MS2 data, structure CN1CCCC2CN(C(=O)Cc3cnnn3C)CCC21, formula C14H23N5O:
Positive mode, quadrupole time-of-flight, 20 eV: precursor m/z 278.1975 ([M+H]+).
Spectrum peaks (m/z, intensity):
98.0606 ... 85 [C5H8NO+], 100.0761 ... 63 [C5H10NO+], 110.0970 ... 57 [C7H12N+], 124.0515 ... 230 [C5H6N3O+], 155.1550 ... 687 [C9H19N2+], 163.1239 ... 90 [C10H15N2+], 250.1920 ... 460, 278.1977 ... 999 [C14H24N5O+]
